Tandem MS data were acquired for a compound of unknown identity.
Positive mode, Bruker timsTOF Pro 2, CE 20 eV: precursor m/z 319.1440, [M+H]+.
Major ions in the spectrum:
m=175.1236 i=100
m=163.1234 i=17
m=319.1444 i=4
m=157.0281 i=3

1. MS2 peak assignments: 175.1236 C11H15N2+; 163.1234 C10H15N2+
2. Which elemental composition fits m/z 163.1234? C10H15N2+
3. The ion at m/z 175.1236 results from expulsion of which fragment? C4H5ClN4
4. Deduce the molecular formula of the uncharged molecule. C15H19ClN6
5. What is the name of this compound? 5-chloro-N4-{[6-methyl-2-(pyrrolidin-1-yl)pyridin-3-yl]methyl}pyrimidine-4,6-diamine
6. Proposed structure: Cc1ccc(CNc2ncnc(N)c2Cl)c(N2CCCC2)n1
